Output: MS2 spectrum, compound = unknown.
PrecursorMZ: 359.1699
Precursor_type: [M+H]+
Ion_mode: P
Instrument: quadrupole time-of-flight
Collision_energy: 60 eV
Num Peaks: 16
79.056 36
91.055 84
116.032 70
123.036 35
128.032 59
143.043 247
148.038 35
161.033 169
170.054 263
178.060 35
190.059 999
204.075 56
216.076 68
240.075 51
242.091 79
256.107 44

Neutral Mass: 358.1617
Precursor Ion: C16H22F3N4O2+
Fragments: 256.107 C14H14N3O2+, 242.091 C11H11F3N3+, 240.075 C11H9F3N3+, 204.075 C8H9F3N3+, 190.059 C7H7F3N3+, 178.060 C6H7F3N3+
Formula: C16H21F3N4O2
Rdbe: 7
Groups: amide; aniline nitrogen; piperidine; pyrimidine; trifluoromethyl
Smiles: Cc1cc(C(F)(F)F)nc(N2CCC(C3OCCC3C(N)=O)CC2)n1
